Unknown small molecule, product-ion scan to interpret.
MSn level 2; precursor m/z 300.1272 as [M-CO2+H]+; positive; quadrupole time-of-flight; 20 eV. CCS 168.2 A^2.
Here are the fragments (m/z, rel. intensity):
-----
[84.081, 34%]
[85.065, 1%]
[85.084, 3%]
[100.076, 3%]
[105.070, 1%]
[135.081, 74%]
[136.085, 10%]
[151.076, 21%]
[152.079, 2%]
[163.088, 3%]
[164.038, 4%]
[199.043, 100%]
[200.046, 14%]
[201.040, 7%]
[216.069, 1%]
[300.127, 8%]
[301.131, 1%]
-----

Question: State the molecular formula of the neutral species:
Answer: C15H19ClFN3O3
Question: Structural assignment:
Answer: O=C(O)CNC(=O)CN1CCN(Cc2c(F)cccc2Cl)CC1
